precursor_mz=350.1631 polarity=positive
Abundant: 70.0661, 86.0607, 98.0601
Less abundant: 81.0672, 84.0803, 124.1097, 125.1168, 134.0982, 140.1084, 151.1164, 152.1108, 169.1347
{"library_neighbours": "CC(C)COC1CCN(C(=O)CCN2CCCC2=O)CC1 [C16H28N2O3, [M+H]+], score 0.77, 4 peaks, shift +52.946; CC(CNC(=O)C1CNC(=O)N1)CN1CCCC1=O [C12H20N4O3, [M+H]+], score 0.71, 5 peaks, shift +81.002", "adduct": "[M+Na]+", "neutral_mass": "327.1747", "candidate_formulas": "C19H22FN3O (-2.5 ppm), C14H31ClNO3P (+2.7 ppm), C10H25N5O7 (-4.6 ppm), C19H25N3S (-9.3 ppm); 30 CHNOPSFCl formulas within 10 ppm", "formula": "C19H22FN3O", "diagnostic_ions": "84.0803 = tetrahydropyridinium (piperidine type)", "rdbe": "10", "smiles": "n1[nH]c(C2CCN(C(=O)C3CCc4cc(F)ccc43)CC2)cc1C", "instrument": "Bruker timsTOF Pro 2", "collision_energy": "60 eV", "ccs": "173.5"}
